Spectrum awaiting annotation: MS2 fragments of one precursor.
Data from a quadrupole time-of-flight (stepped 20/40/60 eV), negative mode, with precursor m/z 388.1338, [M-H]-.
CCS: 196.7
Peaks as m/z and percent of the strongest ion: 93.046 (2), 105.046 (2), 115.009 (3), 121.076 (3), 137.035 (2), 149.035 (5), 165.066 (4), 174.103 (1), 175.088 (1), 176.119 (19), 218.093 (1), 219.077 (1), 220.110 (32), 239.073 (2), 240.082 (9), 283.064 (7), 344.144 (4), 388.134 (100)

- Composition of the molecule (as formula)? C19H23N3O4S
- Identify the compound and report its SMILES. Cc1ccccc1CS(=O)(=O)NC1CCN(c2ccc(C(=O)O)cn2)CC1
